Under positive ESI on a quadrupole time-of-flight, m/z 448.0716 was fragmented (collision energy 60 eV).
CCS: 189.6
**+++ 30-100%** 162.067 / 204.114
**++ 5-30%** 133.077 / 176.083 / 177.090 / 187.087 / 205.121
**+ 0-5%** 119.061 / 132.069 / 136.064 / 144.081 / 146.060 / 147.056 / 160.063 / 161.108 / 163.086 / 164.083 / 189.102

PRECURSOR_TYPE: [M+H]+
Monoisotopic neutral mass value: 447.0631
Base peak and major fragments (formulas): 204.114 C11H14N3O+, 162.067 C8H8N3O+
Any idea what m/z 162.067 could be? C8H8N3O+
Candidate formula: C18H17ClF3N3O3S
Does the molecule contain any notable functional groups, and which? amide, aniline nitrogen, sulfonamide, benzene ring, pyrrolidine, trifluoromethyl, aryl chloride
Substance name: 3-[4-chloro-3-(trifluoromethyl)benzenesulfonamido]-4-(pyrrolidin-1-yl)benzamide
Structure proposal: NC(=O)c1ccc(N2CCCC2)c(NS(=O)(=O)c2ccc(Cl)c(C(F)(F)F)c2)c1
